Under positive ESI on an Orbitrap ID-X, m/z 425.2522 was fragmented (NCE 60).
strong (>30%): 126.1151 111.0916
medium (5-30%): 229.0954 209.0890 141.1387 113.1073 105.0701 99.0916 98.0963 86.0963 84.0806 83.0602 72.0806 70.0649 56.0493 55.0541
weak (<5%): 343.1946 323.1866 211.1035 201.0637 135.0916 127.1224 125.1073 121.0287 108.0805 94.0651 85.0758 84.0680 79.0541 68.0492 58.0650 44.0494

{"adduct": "[M+H]+", "formula": "C22H31F3N4O", "smiles": "c1(C(F)(F)F)ccc(N2CCC(OCC#CCN3CCN(C(C)C)CC3)CC2)cn1", "name": "1-(propan-2-yl)-4-[4-({1-[6-(trifluoromethyl)pyridin-3-yl]piperidin-4-yl}oxy)but-2-yn-1-yl]piperazine"}
